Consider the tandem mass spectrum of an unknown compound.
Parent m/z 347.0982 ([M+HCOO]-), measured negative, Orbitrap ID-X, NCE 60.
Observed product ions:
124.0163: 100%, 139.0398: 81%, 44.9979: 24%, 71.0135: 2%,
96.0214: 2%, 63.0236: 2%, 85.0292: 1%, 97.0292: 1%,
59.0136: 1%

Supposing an [M+HCOO]- ion, M works out to 347.0982 - 44.9982 = 302.1000 Da.
Neutral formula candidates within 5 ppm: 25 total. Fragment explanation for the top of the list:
C13H18O8 -0.6 ppm, 100%
C14H22O3S2 -3.4 ppm, 100%
C10H10N10O2 +3.9 ppm, 100%
C14H14N4O4 -5.0 ppm, 100%
Result: C13H18O8 (-0.6 ppm, RDBE 5). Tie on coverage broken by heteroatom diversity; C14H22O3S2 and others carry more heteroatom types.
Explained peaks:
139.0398 C7H7O3-, loss of C7H12O7
124.0163 C6H4O3-, loss of C8H15O7
44.9979 CHO2-, loss of C13H18O8
The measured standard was 3-methoxy-5-hydroxyphenol-1-O-beta-d-glucopyranoside (C13H18O8), SMILES OC1C(O)C(CO)OC(Oc2cc(O)cc(OC)c2)C1O.
